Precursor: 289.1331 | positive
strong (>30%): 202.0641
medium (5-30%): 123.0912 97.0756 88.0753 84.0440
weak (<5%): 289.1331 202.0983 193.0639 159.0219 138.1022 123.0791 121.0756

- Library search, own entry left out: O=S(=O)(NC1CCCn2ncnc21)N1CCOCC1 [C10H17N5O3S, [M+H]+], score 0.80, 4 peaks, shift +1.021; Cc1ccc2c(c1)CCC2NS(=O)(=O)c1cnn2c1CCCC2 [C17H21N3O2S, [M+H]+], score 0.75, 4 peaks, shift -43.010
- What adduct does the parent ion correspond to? [M+H]+
- Molecular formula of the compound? C11H20N4O3S
- Losses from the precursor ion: C4H9NO (morpholine) to 202.0641
- Can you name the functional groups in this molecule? sulfonamide, morpholine, pyrazole
- Identify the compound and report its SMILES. Cc1nn(C)cc1C(C)NS(=O)(=O)N1CCOCC1
- Which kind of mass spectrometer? Orbitrap ID-X
- Collision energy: NCE 30
